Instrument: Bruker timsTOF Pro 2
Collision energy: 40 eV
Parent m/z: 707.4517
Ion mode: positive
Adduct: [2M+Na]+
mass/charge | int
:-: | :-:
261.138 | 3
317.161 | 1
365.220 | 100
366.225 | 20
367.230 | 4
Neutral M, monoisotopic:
342.2307
What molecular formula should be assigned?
C21H30N2O2
What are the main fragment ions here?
365.220 C21H30N2NaO2+
What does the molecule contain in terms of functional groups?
urea; benzene ring; piperidine
Enter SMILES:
O=C(NCC1CCc2ccccc21)N1CCCC(C2CCCCO2)C1
